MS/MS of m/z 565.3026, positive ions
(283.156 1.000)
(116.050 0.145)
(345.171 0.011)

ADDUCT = [2M+H]+
FORMULA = C16H18N4O
FRAGMENTS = 283.156 C16H19N4O+, 116.050 C8H6N+
GROUPS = nitrile, benzene ring
NAME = 3-{[(5-cyclohexyl-1,3,4-oxadiazol-2-yl)amino]methyl}benzonitrile
SMILES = N#Cc1cccc(CNc2nnc(C3CCCCC3)o2)c1
INSTRUMENT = Bruker timsTOF Pro 2
COLLISION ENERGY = stepped 20/40/60 eV
CCS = 234.9
